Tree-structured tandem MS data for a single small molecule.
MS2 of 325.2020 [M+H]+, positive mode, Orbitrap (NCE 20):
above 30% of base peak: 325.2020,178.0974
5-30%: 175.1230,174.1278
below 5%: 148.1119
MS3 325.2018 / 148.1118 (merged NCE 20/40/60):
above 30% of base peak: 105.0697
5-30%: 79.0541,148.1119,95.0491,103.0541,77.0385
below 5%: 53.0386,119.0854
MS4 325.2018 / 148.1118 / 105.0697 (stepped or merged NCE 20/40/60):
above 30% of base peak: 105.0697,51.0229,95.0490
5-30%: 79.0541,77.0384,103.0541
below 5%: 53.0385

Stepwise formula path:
C19H25N4O+, minus C9H11N3O gives C10H14N+, minus C2H5N gives C8H9+
- What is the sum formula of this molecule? C19H24N4O
- Structure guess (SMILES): O=c1c(N2CCN(CCc3ccccc3)CC2)nccn1C1CC1
